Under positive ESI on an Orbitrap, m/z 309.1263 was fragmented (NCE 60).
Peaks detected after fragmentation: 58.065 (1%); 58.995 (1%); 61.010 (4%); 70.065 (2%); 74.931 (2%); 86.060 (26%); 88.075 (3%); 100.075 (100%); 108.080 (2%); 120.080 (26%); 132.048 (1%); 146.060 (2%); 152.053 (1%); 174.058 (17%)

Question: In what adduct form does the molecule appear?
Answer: [M+H]+
Question: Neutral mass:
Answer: 308.1195
Question: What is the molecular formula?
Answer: C15H20N2O3S
Question: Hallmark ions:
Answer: 100.075 = methylene-morpholinium
Question: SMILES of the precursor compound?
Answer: Cc1ccc(NC(=O)CSCC(=O)N2CCOCC2)cc1
